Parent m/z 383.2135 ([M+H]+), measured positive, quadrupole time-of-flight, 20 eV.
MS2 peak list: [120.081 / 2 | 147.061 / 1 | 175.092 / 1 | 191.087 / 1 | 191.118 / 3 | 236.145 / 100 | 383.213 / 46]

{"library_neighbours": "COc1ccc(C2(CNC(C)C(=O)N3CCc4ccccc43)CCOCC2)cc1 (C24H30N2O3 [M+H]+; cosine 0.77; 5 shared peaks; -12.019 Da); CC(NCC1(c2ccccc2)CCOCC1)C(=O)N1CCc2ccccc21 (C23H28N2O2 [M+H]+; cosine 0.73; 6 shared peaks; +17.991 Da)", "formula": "C23H27FN2O2", "groups": "amide, secondary amine, benzene ring, aryl fluoride", "smiles": "CC(NCC1(c2ccc(F)cc2)CCOCC1)C(=O)N1CCc2ccccc21"}
